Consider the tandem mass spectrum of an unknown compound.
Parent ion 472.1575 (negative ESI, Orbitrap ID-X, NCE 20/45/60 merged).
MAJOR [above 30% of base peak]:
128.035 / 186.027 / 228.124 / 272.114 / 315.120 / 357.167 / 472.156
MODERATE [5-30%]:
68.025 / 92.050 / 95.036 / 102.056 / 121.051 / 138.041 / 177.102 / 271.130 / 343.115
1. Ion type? [M-H]-
2. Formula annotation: C20H23N7O7
3. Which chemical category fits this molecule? Pteridines and derivatives / Pterins and derivatives
4. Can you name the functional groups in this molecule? carboxylic acid; amide; aniline nitrogen; benzene ring; pyrimidine
5. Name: Calcium levofolinate
6. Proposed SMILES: Nc1nc(=O)c2c([nH]1)NCC(CNc1ccc(C(=O)NC(CCC(=O)O)C(=O)O)cc1)N2C=O
